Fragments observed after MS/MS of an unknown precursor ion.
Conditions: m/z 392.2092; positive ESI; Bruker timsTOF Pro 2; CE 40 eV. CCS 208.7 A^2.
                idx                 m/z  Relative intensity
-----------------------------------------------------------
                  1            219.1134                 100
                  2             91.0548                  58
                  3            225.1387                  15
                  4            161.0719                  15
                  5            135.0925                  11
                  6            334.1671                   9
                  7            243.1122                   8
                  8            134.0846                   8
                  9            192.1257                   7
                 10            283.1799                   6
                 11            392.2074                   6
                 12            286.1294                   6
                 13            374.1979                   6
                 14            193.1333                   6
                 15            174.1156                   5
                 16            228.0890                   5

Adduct [M+H]+ -> M = 392.2092 - 1.0073 = 391.2019 Da
Filtering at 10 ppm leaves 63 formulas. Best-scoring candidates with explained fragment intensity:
C20H30N3O3P -1.4 ppm, 98%
C21H30ClN3O2 -1.9 ppm, 98%
C13H27FN9O2P +2.5 ppm, 100%
C22H25N5O2 +2.8 ppm, 100%
Tie-break: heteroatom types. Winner C22H25N5O2 (+2.8 ppm, RDBE 13); runner-up C13H27FN9O2P needs more element kinds.
How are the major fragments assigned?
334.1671 C19H20N5O+, loss of C3H6O
219.1134 C12H15N2O2+, loss of C10H11N3
161.0719 C9H9N2O+, loss of C13H17N3O
135.0925 C8H11N2+, loss of C14H15N3O2
91.0548 C7H7+, loss of C15H19N5O2; benzyl/tropylium
Cleavage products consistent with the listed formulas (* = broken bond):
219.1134 *C(=O)c1ccc(N2CC(C)OC(C)C2)nc1
91.0548 *Cc1ccccc1
Solution: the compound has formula C22H25N5O2 and SMILES CC1CN(c2ccc(C(=O)Nc3ccnn3Cc3ccccc3)cn2)CC(C)O1.
